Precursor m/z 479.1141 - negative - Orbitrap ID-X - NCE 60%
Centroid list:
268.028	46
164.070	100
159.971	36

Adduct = [M+HCOO]-
Precursor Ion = C23H25Cl2N2O5-
Formula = C22H24Cl2N2O3
Smiles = O=C(Nc1ccc(Cl)c(Cl)c1)C1CCC(N2C(=O)C3C4CCC(C4)C3C2=O)CC1
